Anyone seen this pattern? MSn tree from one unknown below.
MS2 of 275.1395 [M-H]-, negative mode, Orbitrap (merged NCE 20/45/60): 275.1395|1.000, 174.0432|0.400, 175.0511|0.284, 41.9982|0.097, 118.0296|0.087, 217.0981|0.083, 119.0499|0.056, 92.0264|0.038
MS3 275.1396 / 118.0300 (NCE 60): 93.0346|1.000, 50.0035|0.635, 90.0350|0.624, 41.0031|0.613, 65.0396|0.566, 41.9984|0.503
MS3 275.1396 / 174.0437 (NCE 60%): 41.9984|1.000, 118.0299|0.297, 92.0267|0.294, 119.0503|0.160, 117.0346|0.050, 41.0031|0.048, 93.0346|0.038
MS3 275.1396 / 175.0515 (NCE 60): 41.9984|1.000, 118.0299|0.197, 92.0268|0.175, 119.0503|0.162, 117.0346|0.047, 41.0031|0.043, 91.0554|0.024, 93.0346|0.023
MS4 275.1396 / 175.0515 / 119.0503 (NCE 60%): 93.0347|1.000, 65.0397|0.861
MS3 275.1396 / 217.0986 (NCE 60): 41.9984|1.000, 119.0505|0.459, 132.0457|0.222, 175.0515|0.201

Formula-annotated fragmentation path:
C15H19N2O3-, minus C8H15NO2 gives C7H4NO-
C15H19N2O3-, minus C6H13O gives C9H6N2O2-
C15H19N2O3-, minus C6H12O gives C9H7N2O2-, minus CN2O gives C8H7O-
C15H19N2O3-, minus C3H6O gives C12H13N2O2-
Question: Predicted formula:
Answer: C15H20N2O3
Question: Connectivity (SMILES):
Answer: c1cccc2onc(CC(=O)NC(C)(C)C(C)(C)O)c12
